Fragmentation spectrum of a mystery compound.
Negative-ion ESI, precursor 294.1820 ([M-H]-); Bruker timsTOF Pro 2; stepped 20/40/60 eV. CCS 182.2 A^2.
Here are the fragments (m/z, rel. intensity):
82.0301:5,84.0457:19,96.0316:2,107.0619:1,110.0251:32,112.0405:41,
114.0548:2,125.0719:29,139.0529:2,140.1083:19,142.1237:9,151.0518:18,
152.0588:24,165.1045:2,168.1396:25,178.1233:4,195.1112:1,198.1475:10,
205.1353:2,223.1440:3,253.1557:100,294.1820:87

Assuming [M-H]-, what neutral mass results? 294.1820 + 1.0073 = 295.1893 Da.
There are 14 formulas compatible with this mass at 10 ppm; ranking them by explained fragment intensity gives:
C15H25N3O3 -1.1 ppm, 95%
C10H26ClN7O +1.8 ppm, 86%
C9H26N7O2P +2.4 ppm, 84%
Most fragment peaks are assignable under C15H25N3O3, so it is kept (-1.1 ppm, RDBE 5).
How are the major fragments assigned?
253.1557 C13H21N2O3-, loss of acetonitrile (C2H3N)
152.0588 C7H8N2O2-, loss of C8H16NO
125.0719 C6H9N2O-, loss of C9H15NO2
110.0251 C5H4NO2-, loss of C10H20N2O
84.0457 C4H6NO-, loss of C11H18N2O2
Likely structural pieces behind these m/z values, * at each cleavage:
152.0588 *C(=O)Nc1c(C)noc1CC
125.0719 *Nc1c(C)noc1CC
Pretty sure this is CCc1onc(C)c1NC(=O)N1CCCC(CC)(CO)C1 - formula checks out as C15H25N3O3.
